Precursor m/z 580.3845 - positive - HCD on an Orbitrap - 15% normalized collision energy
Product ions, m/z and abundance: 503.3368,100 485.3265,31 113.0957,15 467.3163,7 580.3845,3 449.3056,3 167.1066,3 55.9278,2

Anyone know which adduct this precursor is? [M+NH4]+. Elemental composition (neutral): C32H50O8. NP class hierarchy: Terpenoids > Triterpenoids > Cucurbitane triterpenoids. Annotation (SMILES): CC(=O)OC(C)(C)CCC(=O)C(C)(O)C1C(O)CC2(C)C3CC=C4C(CC(O)C(O)C4(C)C)C3(C)C(=O)CC12C. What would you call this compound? Cucurbitacin IIa. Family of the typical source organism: Cucurbitaceae.
